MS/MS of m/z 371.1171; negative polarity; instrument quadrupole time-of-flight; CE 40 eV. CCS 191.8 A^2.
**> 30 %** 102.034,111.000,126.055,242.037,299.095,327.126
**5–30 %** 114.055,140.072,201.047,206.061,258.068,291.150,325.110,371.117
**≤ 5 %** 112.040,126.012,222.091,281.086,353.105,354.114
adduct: [M-H]-
formula: C20H21ClN2O3
groups: carboxylic acid, amide, tertiary amine, benzene ring, pyrrolidine, aryl chloride
smiles: O=C(CN1CCCC1C(=O)O)NC(c1ccccc1)c1cccc(Cl)c1
